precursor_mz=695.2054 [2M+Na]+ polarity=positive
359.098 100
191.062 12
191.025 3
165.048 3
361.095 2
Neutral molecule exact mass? 336.1079. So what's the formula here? C15H20N4OS2. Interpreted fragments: 191.062 C8H12N2NaS+. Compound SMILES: Cc1cnc(C(C)NC(=O)NC(C)c2csc(C3CC3)n2)s1. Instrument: Bruker timsTOF Pro 2. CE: 40 eV. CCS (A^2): 257.5.
